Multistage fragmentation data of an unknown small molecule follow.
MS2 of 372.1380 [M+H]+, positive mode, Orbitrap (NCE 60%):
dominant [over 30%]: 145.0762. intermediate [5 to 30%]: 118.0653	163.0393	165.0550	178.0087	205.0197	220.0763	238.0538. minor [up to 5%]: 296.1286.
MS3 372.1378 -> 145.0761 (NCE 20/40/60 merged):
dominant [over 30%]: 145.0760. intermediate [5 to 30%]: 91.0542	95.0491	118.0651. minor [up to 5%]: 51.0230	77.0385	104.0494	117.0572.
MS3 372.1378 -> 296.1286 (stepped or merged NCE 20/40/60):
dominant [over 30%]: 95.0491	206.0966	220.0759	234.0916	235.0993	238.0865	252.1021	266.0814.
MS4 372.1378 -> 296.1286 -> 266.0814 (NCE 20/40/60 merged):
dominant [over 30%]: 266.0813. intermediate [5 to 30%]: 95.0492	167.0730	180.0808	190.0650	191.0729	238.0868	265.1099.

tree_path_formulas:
C19H22N3O3S+ -(C10H13NO3S)-> C9H9N2+
C19H22N3O3S+ -(CH4N2S)-> C18H18NO3+ -(C2H6)-> C16H12NO3+
- Neutral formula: C19H21N3O3S
- Can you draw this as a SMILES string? C1(c2cc(OC)c(OC)c(OC)c2)CC(c2ccccc2)=NN1C(N)=S
